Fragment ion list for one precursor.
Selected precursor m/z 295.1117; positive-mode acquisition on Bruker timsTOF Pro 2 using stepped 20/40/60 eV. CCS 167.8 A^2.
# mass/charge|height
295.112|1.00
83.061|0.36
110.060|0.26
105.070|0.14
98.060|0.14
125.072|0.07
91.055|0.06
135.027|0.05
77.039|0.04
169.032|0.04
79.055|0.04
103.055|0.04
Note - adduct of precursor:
[M+H]+
Neutral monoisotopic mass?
294.1038
Major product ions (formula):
110.060 C6H8NO+, 105.070 C8H9+, 83.061 C4H7N2+
What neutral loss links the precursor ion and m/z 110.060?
C8H11NO2S
Chemical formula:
C14H18N2O3S
Compute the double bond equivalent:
7
Structural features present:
sulfonamide; benzene ring
In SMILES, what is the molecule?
CCc1ccccc1S(=O)(=O)NCc1oc(C)nc1C
